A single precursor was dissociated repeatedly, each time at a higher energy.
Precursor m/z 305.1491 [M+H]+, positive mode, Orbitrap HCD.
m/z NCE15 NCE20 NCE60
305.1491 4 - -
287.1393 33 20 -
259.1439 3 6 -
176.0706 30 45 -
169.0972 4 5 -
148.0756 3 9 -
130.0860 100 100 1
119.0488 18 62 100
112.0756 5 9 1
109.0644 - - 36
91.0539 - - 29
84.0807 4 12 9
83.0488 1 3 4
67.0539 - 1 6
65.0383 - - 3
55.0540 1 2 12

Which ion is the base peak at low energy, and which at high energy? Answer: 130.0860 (C6H12NO2+) and 119.0488 (C8H7O+), respectively.
1. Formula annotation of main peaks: 287.1393 C16H19N2O3+, 176.0706 C10H10NO2+, 130.0860 C6H12NO2+, 119.0488 C8H7O+, 109.0644 C7H9O+, 91.0539 C7H7+, 84.0807 C5H10N+, 55.0540 C4H7+
2. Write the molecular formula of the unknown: C16H20N2O4
3. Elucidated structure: Cc1cccc(C(=O)NCC(=O)NCC2(C(=O)O)CCC2)c1
